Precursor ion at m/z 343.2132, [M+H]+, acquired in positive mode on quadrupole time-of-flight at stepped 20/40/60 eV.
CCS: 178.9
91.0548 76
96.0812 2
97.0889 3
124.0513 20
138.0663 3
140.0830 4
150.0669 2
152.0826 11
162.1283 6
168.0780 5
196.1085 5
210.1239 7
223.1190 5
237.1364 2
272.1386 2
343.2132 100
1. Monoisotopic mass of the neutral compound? 342.2056
2. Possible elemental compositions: C19H26N4O2 (+1.0 ppm), C19H34OS2 (+2.4 ppm), C18H30O6 (+4.9 ppm), C16H30N4O2S (-8.8 ppm); 33 CHNOPSFCl formulas within 10 ppm
3. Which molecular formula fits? C19H26N4O2
4. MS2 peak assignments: 152.0826 C7H10N3O+, 124.0513 C5H6N3O+, 91.0548 C7H7+
5. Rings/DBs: 9
6. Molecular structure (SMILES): CC1CN(Cc2ccccc2)CCCN1c1cncc(OCCO)n1
